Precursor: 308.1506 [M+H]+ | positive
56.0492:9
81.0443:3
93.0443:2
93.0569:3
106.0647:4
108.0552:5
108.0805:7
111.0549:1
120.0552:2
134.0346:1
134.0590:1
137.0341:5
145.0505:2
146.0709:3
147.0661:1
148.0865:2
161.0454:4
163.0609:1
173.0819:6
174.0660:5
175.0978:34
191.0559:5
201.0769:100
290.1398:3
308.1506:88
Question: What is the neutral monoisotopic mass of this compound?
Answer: 307.1433
Question: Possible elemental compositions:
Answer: C17H17N5O (0.0 ppm), C17H25NS2 (+1.6 ppm), C9H21N7O3S (+2.2 ppm), C16H21NO5 (+4.4 ppm); 11 CHNOPSFCl formulas within 5 ppm
Question: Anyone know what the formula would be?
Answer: C17H17N5O
Question: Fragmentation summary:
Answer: 201.0769 C10H9N4O+, 175.0978 C9H11N4+, 108.0805 C7H10N+
Question: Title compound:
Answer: 3-{2-CYCLOPROPYL-[1,2,4]TRIAZOLO[1,5-A]PYRIDIN-8-YL}-1-(4-METHYLPHENYL)UREA
Question: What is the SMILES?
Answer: Cc1ccc(NC(=O)Nc2cccn3nc(C4CC4)nc23)cc1
Question: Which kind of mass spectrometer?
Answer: Orbitrap ID-X
Question: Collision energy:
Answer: stepped or merged NCE 20/30/60
